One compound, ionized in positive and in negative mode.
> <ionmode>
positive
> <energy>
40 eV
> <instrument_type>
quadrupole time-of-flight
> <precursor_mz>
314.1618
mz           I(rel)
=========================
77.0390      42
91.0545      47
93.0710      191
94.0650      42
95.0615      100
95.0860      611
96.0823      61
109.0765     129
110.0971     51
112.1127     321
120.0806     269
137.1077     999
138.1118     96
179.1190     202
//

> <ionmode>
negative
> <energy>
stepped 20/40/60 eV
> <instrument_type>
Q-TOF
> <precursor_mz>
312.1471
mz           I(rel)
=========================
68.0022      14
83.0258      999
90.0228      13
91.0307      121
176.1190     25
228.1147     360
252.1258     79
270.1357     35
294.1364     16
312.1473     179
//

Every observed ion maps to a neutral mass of 313.1545 from 314.1618 as [M+H]+; 313.1544 from 312.1471 as [M-H]-.
1. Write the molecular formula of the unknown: C16H19N5O2
2. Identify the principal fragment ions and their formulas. from the [M-H]- precursor, 270.1357 C14H16N5O-; 252.1258 C14H14N5-; 228.1147 C13H14N3O-; 91.0307 C5H3N2-; 83.0258 C3H3N2O-
3. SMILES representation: Cc1nc(C2(NC(=O)c3cc(C#N)c[nH]3)CCCCCC2)no1
4. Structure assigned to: 4-cyano-N-[1-(5-methyl-1,2,4-oxadiazol-3-yl)cycloheptyl]-1H-pyrrole-2-carboxamide
